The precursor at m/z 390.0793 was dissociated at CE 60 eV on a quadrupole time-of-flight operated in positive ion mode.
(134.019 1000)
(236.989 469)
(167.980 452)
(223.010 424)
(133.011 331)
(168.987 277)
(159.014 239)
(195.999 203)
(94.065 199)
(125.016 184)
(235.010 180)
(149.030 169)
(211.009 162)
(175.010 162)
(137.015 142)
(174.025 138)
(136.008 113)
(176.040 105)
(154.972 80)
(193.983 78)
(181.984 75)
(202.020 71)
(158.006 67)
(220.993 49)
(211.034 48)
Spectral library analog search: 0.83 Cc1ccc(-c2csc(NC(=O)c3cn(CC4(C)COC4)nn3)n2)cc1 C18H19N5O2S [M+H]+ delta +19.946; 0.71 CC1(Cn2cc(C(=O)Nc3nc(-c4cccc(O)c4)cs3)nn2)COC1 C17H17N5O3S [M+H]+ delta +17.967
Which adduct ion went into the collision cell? [M+H]+
Give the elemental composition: C17H16ClN5O2S
Note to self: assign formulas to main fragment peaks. 236.989 C10H6ClN2OS+, 195.999 C9H7ClNS+, 159.014 C9H5NS+
Q: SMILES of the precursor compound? CC1(Cn2cc(C(=O)Nc3nc(-c4ccc(Cl)cc4)cs3)nn2)COC1
